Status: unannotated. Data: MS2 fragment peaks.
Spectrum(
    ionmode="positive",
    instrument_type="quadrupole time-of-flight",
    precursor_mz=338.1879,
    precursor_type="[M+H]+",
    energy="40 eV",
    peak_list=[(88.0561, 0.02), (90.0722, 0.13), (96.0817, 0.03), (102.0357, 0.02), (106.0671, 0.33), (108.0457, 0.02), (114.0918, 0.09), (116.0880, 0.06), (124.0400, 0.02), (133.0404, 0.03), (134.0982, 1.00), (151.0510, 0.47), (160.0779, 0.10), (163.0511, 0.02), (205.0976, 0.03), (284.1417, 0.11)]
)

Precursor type [M+H]+; M(neutral) = 338.1879 - 1.0073 = 337.1806 Da.
Accurate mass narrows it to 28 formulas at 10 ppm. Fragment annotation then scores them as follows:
C10H24FN9OS -0.7 ppm, 99%
C17H24FN3O3 +1.3 ppm, 100%
C14H25F2N3O4 -2.0 ppm, 99%
C15H29FNO4P -3.6 ppm, 100%
Fragment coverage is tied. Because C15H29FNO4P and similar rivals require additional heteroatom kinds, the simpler C17H24FN3O3 is chosen (+1.3 ppm; RDBE 7).
Assigned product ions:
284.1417 C13H19FN3O3+, loss of C4H6
160.0779 C7H11FNO2+, loss of C10H14N2O
134.0982 C6H13FNO+, loss of C11H12N2O2
106.0671 C4H9FNO+, loss of C13H16N2O2
90.0722 C4H9FN+, loss of C13H16N2O3
Fragments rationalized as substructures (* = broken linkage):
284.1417 *Oc1cc(CNC(=O)N2CCCOC(CF)C2)ccn1
160.0779 *C(=O)N1CCCOC(CF)C1
134.0982 *N1CCCOC(CF)C1
These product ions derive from C1(CF)CN(C(=O)NCc2ccnc(OC3CCC3)c2)CCCO1, molecular formula C17H24FN3O3.
